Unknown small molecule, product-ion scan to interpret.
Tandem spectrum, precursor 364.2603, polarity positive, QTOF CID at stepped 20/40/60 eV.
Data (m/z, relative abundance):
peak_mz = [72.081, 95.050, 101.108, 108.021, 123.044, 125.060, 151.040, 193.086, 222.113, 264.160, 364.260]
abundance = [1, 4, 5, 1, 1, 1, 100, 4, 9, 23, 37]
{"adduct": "[M+H]+", "formula": "C20H33N3O3", "smiles": "COc1ccc(C(=O)NCC(C)(C)N2CCN(C)CC2)c(OC(C)C)c1", "name": "4-methoxy-N-[2-methyl-2-(4-methylpiperazin-1-yl)propyl]-2-(propan-2-yloxy)benzamide"}
